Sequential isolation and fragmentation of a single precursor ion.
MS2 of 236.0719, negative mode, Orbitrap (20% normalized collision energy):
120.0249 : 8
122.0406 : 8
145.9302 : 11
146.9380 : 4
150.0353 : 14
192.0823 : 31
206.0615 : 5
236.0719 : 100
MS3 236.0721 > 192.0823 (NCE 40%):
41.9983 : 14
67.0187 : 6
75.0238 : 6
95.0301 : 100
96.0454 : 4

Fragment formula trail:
C12H11FNO3- -(CO2)-> C11H11FNO-
Question: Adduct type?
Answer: [M-H]-
Question: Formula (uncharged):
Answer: C12H12FNO3
Question: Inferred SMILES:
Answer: O=C(O)C1CC(=O)N(Cc2cccc(F)c2)C1
